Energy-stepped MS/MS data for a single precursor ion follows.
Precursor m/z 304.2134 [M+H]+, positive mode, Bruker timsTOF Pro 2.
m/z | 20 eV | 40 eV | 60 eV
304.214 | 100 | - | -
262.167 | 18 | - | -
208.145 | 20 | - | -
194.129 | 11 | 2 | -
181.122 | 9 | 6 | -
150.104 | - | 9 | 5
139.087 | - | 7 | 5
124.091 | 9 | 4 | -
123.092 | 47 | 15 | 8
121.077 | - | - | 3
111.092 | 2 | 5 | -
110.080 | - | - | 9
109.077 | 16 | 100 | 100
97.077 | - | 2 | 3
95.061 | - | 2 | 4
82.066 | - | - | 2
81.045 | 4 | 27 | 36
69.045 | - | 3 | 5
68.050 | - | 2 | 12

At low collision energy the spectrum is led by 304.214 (C16H26N5O+); at high energy, 109.077 (C6H9N2+) takes over.
fragments	262.167 C13H20N5O+, 208.145 C11H18N3O+, 194.129 C10H16N3O+, 123.092 C7H11N2+, 109.077 C6H9N2+, 81.045 C4H5N2+, 68.050 C4H6N+
formula	C16H25N5O
smiles	Cc1n[nH]c(C)c1C1COCCN1Cc1ccnn1C(C)C
